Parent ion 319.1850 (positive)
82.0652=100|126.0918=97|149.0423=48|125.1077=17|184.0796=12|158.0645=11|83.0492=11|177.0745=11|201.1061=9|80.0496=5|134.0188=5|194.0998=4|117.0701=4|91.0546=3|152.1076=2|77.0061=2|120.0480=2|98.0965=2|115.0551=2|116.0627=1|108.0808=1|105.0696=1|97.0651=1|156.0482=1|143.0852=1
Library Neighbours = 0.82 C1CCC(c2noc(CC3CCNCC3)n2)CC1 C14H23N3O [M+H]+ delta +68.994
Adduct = [M+H]+
Formula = C18H26N2OS
Fragments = 184.0796 C9H14NOS+, 177.0745 C11H13S+, 158.0645 C7H12NOS+, 149.0423 C9H9S+, 126.0918 C7H12NO+, 125.1077 C7H13N2+, 83.0492 C5H7O+, 82.0652 C5H8N+
Smiles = c1(C2C(C)SCCN2C(=O)CC2CCNCC2)ccccc1
Instrument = Bruker timsTOF Pro 2
Collision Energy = 40 eV
Ccs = 179.0
